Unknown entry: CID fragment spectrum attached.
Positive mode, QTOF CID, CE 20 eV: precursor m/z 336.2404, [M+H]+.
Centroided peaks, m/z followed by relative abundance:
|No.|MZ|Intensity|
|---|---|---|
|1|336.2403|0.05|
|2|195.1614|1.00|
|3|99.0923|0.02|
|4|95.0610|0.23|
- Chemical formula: C17H29N5O2
- Tentative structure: COC1CCC(NC(=O)N2CCCN(Cc3cnn(C)c3)CC2)C1
- Identify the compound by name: N-(3-methoxycyclopentyl)-4-[(1-methyl-1H-pyrazol-4-yl)methyl]-1,4-diazepane-1-carboxamide
